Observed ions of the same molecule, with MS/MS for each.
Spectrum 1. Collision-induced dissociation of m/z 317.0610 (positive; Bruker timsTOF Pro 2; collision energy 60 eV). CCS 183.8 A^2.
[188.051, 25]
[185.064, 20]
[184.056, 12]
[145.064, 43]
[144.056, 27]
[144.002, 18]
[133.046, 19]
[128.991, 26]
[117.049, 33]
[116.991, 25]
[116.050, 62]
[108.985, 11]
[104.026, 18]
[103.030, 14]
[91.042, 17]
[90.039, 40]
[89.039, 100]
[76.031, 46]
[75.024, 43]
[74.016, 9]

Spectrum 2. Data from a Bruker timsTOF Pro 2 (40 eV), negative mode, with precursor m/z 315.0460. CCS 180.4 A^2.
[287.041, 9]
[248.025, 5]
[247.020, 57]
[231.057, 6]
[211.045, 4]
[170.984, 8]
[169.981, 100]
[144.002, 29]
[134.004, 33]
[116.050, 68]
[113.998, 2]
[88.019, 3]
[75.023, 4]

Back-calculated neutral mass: 316.0537 from 317.0610 as [M+H]+; 316.0533 from 315.0460 as [M-H]-.
Best-fit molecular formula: C15H10ClFN4O
For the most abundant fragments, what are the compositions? from the [M+H]+ precursor, 185.064 C12H8FN+; 184.056 C12H7FN+; 144.056 C8H6N3+; 144.002 C6H4ClFN+; 128.991 C6H3ClF+
Annotation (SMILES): O=C(Nc1cc(F)cc(Cl)c1)c1cccc(-n2ccnn2)c1
